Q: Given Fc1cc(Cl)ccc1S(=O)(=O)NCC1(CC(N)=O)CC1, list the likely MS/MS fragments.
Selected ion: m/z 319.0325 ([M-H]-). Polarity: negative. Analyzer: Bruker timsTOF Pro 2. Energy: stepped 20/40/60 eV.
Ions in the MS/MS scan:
|| mass || relative abundance (%) ||
|| 77.9663 || 9 ||
|| 108.9857 || 13 ||
|| 111.0017 || 9 ||
|| 126.0116 || 9 ||
|| 128.9917 || 46 ||
|| 174.9630 || 20 ||
|| 187.9579 || 12 ||
|| 189.9736 || 47 ||
|| 192.9532 || 9 ||
|| 207.9643 || 15 ||
|| 281.0156 || 6 ||
|| 282.0006 || 14 ||
|| 299.0275 || 9 ||
|| 302.0054 || 2 ||
|| 319.0330 || 100 ||
Ion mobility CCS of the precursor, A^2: 168.0
